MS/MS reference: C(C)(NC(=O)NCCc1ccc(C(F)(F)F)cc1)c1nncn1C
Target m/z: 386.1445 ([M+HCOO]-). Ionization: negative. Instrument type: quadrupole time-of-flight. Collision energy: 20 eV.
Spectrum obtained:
mz=386.1450 i=28, mz=340.1390 i=442 ion=C15H17F3N5O-, mz=180.0888 i=83 ion=C7H10N5O-, mz=168.0886 i=1000 ion=C6H10N5O-, mz=159.0427 i=26 ion=C8H6F3-
Ion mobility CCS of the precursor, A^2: 187.0
